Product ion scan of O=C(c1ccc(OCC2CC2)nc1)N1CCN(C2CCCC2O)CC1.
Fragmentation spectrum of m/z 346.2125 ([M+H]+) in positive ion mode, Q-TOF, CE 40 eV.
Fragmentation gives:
strong (>30%): 122.0240 [C6H4NO2+]
medium (5-30%): 176.0711 [C10H10NO2+] 94.0292 [C5H4NO+]
